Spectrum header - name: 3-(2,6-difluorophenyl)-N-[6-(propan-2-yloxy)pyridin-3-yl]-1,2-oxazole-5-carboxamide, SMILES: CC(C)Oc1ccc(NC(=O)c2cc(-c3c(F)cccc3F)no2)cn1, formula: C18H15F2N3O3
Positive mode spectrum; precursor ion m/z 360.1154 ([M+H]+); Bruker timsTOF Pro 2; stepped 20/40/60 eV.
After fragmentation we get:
318.069 (100, C15H10F2N3O3+), 137.035 (91), 360.116 (58, C18H16F2N3O3+), 119.025 (40), 180.026 (26, C9H4F2NO+), 152.031 (21, C8H4F2N+), 182.042 (7, C9H6F2NO+), 123.056 (6), 121.041 (6), 154.047 (5, C8H6F2N+), 91.030 (5), 248.064 (4), 103.030 (3), 111.056 (3), 139.036 (3), 105.045 (3)
